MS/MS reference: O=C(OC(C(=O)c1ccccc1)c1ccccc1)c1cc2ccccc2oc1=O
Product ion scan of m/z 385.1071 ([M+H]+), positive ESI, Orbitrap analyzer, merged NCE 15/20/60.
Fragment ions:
strong, over 30%:
167.0854 [C13H11+]; 195.0806 [C14H11O+]
medium, 5 to 30%:
152.0617; 165.0697 [C13H9+]; 166.0775 [C13H10+]
weak, up to 5%:
191.0340 [C10H7O4+]
